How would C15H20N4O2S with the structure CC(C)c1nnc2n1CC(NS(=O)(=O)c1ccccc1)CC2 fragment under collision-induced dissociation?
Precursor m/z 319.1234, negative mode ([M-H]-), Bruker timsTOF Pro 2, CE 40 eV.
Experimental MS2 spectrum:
high (over 30%) | 156.012, 92.050
mid (5 to 30%) | 141.002, 319.123, 124.088
low (up to 5%) | 196.043, 93.034
